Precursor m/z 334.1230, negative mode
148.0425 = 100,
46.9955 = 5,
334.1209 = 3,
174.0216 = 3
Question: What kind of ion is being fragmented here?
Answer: [M-H]-
Question: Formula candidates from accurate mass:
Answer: C16H21N3O3S (-0.3 ppm), C18H22ClNO3 (+4.3 ppm), C11H16F3N7O2 (-4.4 ppm); 31 CHNOPSFCl formulas within 5 ppm
Question: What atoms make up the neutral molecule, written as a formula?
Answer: C16H21N3O3S
Question: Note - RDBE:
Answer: 8
Question: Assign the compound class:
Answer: Organic acids and derivatives > Carboxylic acids and derivatives
Question: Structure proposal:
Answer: CSCCC(NC(=O)NCCc1c[nH]c2ccccc12)C(=O)O
Question: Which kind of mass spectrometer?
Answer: Orbitrap ID-X
Question: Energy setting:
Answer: NCE 15%
